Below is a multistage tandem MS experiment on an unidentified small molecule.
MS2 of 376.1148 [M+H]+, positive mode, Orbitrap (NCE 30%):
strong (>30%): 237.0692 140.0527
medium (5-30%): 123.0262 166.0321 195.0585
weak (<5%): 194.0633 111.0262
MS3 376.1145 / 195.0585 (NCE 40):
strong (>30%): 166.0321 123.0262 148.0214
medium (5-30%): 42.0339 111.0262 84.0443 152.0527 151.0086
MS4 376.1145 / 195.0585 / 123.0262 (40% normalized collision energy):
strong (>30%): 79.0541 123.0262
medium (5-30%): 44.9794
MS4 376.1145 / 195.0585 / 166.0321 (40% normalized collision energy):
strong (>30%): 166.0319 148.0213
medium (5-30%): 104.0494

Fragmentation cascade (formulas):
C18H22N3O2S2+, minus C9H11NOS gives C9H11N2OS+, minus C2H4N2O gives C7H7S+
C18H22N3O2S2+, minus C9H11NOS gives C9H11N2OS+, minus CH3N gives C8H8NOS+
- What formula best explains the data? C18H21N3O2S2
- SMILES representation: C1Cc2sccc2CN1C(=O)CCNC(=O)N1CCc2sccc2C1
